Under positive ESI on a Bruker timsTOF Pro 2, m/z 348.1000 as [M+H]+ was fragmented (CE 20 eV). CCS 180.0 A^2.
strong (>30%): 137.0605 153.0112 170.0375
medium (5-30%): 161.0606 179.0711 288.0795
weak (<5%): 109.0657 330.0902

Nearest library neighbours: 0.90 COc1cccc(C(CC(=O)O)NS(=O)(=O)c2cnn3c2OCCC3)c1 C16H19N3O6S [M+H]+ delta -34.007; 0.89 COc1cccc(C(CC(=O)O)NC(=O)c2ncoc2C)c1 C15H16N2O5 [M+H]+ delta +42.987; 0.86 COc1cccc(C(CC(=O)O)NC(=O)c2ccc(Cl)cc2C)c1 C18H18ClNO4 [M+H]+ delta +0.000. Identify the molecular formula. C18H18ClNO4. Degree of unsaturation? 10. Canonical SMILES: COc1cccc(C(CC(=O)O)NC(=O)c2cccc(C)c2Cl)c1.
